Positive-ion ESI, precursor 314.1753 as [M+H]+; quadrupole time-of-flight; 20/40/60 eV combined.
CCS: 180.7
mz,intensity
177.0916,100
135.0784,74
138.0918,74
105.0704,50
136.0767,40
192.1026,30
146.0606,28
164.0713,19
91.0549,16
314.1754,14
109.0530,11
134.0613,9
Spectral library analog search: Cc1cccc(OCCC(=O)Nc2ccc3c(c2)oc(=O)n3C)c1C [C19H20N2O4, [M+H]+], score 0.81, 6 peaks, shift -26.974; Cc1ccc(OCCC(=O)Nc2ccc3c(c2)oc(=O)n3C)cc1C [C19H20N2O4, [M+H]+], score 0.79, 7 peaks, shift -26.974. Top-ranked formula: C19H23NO3. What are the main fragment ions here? 192.1026 C11H14NO2+, 177.0916 C11H13O2+, 138.0918 C8H12NO+, 136.0767 C8H10NO+, 105.0704 C8H9+. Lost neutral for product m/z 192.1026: C8H10O. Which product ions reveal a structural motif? 91.0549 = benzyl/tropylium. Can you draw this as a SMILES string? CCc1cc(O)ccc1NC(=O)CCOc1ccc(C)cc1C.
